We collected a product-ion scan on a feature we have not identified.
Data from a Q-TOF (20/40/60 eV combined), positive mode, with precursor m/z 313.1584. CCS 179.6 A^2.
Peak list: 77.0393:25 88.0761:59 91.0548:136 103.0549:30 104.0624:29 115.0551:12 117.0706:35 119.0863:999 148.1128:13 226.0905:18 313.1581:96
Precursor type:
[M+H]+
Peak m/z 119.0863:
C9H11+
Precursor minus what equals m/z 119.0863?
C6H14N2O3S
Provide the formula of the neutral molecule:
C15H24N2O3S
2D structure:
c1(C)cc(C)cc(CNCCS(=O)(=O)N2CCOCC2)c1
